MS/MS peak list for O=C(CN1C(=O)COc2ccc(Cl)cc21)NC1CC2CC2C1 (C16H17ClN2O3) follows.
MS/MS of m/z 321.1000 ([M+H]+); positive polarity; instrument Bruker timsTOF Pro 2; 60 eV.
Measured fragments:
- dominant [30-100%]: 77.0386 [C6H5+], 81.0699 [C6H9+], 110.9999 [C6H4Cl+], 113.0155 [C6H6Cl+], 141.0107 [C7H6ClO+], 168.0215 [C8H7ClNO+]
- intermediate [5-30%]: 79.0542 [C6H7+], 98.9997 [C5H4Cl+], 104.0496 [C7H6N+], 105.0573 [C7H7N+], 125.9868 [C6H3ClO+], 133.0531, 140.0262 [C7H7ClN+], 152.9979
CCS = 171.8
